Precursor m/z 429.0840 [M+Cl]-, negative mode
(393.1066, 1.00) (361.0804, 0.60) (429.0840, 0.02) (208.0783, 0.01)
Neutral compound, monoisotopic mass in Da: 394.1140. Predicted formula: C19H17F3N2O4. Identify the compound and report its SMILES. c1ccc(NC(=O)C2c3cc(F)ccc3CCN2C(=O)OC)cc1OC(F)F. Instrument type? Orbitrap ID-X. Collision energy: NCE 15.
